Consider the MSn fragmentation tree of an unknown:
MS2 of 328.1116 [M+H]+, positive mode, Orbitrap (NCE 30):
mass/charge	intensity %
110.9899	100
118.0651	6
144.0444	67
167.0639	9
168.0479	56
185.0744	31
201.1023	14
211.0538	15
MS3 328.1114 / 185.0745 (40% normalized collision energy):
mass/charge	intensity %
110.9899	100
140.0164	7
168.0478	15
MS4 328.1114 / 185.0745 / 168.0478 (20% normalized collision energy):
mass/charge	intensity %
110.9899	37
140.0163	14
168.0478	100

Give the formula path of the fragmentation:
C17H18N3O2S+, minus C9H5NO gives C8H13N2OS+, minus H3N gives C8H10NOS+
FORMULA: C17H17N3O2S
CLASS: Indoles and derivatives / Indolecarboxylic acids and derivatives
SMILES: O=C(NCCCNC(=O)c1cccs1)c1cc2ccccc2[nH]1
